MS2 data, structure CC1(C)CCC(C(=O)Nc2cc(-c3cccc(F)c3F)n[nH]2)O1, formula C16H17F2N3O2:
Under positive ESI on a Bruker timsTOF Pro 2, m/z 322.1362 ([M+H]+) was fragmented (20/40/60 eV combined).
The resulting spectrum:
large (>30%): 81.070 99.081 196.069 322.137
medium (5-30%): 79.054 127.036 152.031 154.047 179.042 206.053 222.048 304.126
small (<5%): 139.035 142.047 151.036 286.115
